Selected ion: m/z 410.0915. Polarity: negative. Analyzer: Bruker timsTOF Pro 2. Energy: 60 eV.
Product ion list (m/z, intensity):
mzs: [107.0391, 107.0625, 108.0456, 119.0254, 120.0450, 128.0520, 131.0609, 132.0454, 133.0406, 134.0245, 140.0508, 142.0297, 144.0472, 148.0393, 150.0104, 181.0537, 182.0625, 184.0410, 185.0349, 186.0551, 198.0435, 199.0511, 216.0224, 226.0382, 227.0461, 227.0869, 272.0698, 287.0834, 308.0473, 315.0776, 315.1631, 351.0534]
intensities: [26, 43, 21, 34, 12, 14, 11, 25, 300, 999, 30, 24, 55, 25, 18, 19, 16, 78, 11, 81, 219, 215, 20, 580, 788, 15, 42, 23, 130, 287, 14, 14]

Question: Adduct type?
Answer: [M-H]-
Question: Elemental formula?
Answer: C21H18ClN3O4
Question: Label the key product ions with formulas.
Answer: 315.0776 C19H11N2O3-; 227.0461 C12H7N2O3-; 199.0511 C11H7N2O2-; 134.0245 C7H4NO2-; 133.0406 C7H5N2O-
Question: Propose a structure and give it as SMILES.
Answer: NC(=O)COc1cccc(NC(=O)c2ccc(=O)n(Cc3ccccc3Cl)c2)c1
